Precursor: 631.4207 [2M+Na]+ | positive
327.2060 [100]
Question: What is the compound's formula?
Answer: C18H28N2O2
Question: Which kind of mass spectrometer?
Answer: Bruker timsTOF Pro 2
Question: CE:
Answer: 20 eV
Question: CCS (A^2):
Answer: 241.1
